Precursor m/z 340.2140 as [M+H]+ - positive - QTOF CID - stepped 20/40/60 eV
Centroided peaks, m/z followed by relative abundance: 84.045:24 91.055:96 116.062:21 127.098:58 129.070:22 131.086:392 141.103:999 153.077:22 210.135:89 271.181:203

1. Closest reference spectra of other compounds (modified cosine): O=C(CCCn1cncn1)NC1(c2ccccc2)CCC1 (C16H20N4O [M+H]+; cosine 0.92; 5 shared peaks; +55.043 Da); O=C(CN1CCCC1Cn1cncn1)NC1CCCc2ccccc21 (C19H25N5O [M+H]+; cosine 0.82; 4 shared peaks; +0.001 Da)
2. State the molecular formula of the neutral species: C19H25N5O
3. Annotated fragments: 271.181 C17H23N2O+; 141.103 C7H13N2O+; 131.086 C10H11+
4. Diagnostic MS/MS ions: 91.055 = benzyl/tropylium
5. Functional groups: urea, benzene ring
6. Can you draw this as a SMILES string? CC(Cn1cncn1)NC(=O)N(C1CC1)C1CCCc2ccccc21
7. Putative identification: 1-cyclopropyl-1-(1,2,3,4-tetrahydronaphthalen-1-yl)-3-[1-(1H-1,2,4-triazol-1-yl)propan-2-yl]urea
